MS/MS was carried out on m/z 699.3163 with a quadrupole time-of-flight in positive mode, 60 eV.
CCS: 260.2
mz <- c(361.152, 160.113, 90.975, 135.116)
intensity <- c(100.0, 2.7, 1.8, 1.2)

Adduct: [2M+Na]+. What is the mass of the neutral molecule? 338.1630. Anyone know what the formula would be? C20H22N2O3. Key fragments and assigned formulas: 361.152 C20H22N2NaO3+. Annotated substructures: amide, aniline nitrogen, benzene ring. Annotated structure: c1(N(CC(=O)NCc2ccc3c(c2)OCO3)CC2CC2)ccccc1. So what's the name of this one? N-[(1,3-dioxaindan-5-yl)methyl]-2-[(cyclopropylmethyl)(phenyl)amino]acetamide.
